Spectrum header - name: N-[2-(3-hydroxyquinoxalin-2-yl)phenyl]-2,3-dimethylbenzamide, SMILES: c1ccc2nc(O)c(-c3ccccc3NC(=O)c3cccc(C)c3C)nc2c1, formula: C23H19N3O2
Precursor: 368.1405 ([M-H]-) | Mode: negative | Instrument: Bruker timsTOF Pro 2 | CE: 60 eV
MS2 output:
         m/e     Relative
    105.0717           27
    115.0299           23
    117.0457           22
    132.0332           22
    191.0618           26
    217.0655           51
    218.0734          999
    234.0676           74
    322.1330           27
Ion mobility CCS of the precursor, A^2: 194.1
